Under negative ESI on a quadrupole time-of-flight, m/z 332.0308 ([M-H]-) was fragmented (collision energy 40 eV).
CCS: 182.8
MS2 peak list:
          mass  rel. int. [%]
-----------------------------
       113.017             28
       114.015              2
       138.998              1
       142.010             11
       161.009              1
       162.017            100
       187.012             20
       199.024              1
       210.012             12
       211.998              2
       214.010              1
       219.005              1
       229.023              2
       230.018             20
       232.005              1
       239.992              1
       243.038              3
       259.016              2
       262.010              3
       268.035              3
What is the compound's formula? C12H10F3N3O3S. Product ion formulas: 187.012 C7H2F3N2O-, 162.017 C6H3F3NO-. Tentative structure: O=C(Nc1nc(CCO)cs1)c1c[nH]c(=O)c(C(F)(F)F)c1. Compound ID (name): N-[4-(2-hydroxyethyl)-1,3-thiazol-2-yl]-6-oxo-5-(trifluoromethyl)-1,6-dihydropyridine-3-carboxamide.
